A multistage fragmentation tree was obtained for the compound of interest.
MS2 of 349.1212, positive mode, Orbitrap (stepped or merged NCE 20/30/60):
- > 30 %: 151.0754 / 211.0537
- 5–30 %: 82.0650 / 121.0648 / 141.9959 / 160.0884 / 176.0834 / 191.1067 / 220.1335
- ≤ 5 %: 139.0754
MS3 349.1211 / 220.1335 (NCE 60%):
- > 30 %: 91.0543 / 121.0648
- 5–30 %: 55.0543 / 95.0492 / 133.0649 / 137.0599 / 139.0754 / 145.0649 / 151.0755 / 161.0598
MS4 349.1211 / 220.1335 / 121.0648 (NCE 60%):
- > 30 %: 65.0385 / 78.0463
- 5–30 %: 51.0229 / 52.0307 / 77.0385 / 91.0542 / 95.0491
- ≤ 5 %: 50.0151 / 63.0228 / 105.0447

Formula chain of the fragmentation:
C17H21N2O4S+, minus C4H3NO2S gives C13H18NO2+, minus C5H9NO gives C8H9O+
ADDUCT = [M+H]+
FORMULA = C17H20N2O4S
SMILES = COc1ccc(C2CCCN2Cc2nc(C(=O)O)cs2)c(OC)c1
